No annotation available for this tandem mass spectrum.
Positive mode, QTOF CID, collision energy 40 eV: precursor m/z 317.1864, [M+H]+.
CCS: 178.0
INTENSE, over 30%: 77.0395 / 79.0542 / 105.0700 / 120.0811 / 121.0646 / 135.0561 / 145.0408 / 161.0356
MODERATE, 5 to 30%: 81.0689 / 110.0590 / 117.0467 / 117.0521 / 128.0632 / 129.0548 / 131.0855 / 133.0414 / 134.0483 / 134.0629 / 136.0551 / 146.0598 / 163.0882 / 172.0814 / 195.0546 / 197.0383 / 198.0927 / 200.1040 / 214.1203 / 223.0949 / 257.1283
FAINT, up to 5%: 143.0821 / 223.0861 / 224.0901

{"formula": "C18H24N2O3", "name": "2-(3,5-dimethyl-1,2-oxazol-4-yl)-N-({3-[(propan-2-yloxy)methyl]phenyl}methyl)acetamide", "smiles": "Cc1noc(C)c1CC(=O)NCc1cccc(COC(C)C)c1"}
